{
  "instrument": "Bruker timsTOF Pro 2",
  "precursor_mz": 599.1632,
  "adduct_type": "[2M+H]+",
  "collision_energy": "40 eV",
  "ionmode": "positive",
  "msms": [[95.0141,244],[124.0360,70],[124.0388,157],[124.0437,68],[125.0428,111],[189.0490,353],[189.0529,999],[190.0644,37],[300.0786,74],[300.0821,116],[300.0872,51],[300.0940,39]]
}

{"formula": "C14H12F3NO3", "precursor_ion": "C28H25F6N2O6+", "fragments": "124.0388 C6H6NO2+", "smiles": "O=C(NCc1ccc(OCC(F)(F)F)cc1)c1ccco1"}
